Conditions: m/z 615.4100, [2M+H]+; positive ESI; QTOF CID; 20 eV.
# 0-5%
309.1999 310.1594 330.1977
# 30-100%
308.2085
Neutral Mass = 307.2008
Formula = C15H25N5O2
Fragments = 308.2085 C15H26N5O2+
